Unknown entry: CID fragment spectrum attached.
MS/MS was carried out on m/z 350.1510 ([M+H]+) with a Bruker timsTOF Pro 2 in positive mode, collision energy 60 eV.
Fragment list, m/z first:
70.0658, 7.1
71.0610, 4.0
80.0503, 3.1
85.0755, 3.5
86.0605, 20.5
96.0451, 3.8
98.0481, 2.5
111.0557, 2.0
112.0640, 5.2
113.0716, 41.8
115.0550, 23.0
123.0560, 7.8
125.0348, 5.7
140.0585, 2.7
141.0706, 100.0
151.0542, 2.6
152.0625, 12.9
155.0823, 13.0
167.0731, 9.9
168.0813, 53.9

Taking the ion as [M+H]+, the neutral mass is 350.1510 - 1.0073 = 349.1437 Da.
Accurate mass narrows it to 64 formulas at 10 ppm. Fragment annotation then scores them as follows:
C17H20FN3O4 -0.2 ppm, 99%
C20H19N3O3 +3.1 ppm, 99%
C10H17F2N9O3 +4.2 ppm, 99%
Candidate C20H19N3O3 preferred (+3.1 ppm, RDBE 13); candidates such as C17H20FN3O4 achieve the same coverage only with more heteroatom kinds.
Taking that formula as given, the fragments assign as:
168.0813 C12H10N+, loss of C8H10N2O3
167.0731 C12H9N+, loss of C8H11N2O3
155.0823 C7H11N2O2+, loss of C13H9NO
152.0625 C12H8+, loss of C8H12N3O3
113.0716 C5H9N2O+, loss of C15H11NO2
Pieces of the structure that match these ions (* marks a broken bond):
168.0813 *Nc1ccc(-c2ccccc2)cc1
167.0731 *Nc1ccc(-c2ccccc2)cc1
155.0823 *C(=O)N(C)c1c(C)noc1C
152.0625 *c1ccc(-c2ccccc2)cc1
Output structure c1(-c2ccc(NC(=O)C(=O)N(C)c3c(C)noc3C)cc2)ccccc1, formula C20H19N3O3.
